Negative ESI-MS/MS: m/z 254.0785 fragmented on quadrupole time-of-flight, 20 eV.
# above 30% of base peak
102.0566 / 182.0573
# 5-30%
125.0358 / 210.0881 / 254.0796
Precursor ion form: [M-H]-. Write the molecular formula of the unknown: C10H13N3O5. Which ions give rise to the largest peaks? 210.0881 C9H12N3O3-; 182.0573 C7H8N3O3-; 125.0358 C5H5N2O2-; 102.0566 C4H8NO2-. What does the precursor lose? CO2 (carbon dioxide) to 210.0881. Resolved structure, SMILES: c1(C(=O)N(C)C(C)C(=O)O)c[nH]c(=O)n(C)c1=O.
